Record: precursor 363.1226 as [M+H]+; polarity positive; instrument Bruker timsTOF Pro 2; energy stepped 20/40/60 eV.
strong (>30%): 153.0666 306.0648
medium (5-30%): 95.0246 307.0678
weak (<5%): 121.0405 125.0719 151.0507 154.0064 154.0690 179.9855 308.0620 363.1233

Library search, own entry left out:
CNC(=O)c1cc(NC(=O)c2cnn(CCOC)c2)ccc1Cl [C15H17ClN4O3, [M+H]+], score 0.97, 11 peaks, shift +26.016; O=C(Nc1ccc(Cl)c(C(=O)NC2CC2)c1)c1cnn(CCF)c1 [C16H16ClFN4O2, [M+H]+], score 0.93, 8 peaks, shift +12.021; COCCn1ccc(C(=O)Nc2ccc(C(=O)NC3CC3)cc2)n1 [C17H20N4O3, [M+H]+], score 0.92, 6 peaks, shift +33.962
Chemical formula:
C17H19ClN4O3
Substructures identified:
amide; methoxy; benzene ring; pyrazole; aryl chloride
What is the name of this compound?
N-[4-chloro-3-(cyclopropylcarbamoyl)phenyl]-1-(2-methoxyethyl)-1H-pyrazole-4-carboxamide
Can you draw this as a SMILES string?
COCCn1cc(C(=O)Nc2ccc(Cl)c(C(=O)NC3CC3)c2)cn1
